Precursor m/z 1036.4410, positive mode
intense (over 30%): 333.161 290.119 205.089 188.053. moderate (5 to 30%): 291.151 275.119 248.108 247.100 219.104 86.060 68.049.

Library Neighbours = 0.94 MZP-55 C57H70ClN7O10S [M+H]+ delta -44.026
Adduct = [M+H]+
Formula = C55H66ClN7O9S
Fragments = 188.053 C11H10NS+; 86.060 C4H8NO+; 68.049 C4H6N+
Smiles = CC(=O)N1c2ccc(-c3ccc(C(=O)NCCOCCOCCOCC(=O)NC(C(=O)N4CC(O)CC4C(=O)NCc4ccc(-c5scnc5C)cc4)C(C)(C)C)cc3)cc2C(Nc2ccc(Cl)cc2)CC1C
Name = MZP-54
Instrument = Orbitrap ID-X
Collision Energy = NCE 60%
